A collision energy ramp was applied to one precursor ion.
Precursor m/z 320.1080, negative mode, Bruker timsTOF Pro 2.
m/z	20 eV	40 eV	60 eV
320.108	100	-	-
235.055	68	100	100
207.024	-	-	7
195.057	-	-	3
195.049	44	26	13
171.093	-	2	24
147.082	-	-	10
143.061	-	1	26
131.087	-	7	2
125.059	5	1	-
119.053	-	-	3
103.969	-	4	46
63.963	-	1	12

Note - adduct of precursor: [M-H]-. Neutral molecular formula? C15H19N3O3S. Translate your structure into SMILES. CC(C)c1nnc(NS(=O)(=O)c2ccc3c(c2)CCCC3)o1.
